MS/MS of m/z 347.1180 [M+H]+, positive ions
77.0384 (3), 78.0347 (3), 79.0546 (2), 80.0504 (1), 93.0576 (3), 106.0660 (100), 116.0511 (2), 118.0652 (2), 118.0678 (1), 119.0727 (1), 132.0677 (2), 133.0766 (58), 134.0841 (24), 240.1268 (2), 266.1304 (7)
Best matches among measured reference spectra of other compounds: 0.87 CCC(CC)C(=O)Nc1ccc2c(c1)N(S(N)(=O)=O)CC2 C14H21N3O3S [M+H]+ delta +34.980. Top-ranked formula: C16H18N4O3S. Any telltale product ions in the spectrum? 77.0384 = phenyl. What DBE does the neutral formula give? 10. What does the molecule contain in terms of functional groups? amide; aniline nitrogen; sulfonamide; benzene ring; pyridine. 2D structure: NS(=O)(=O)N1CCc2ccc(NC(=O)CCc3ccncc3)cc21. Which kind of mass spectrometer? Bruker timsTOF Pro 2. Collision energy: 60 eV. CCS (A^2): 169.3.
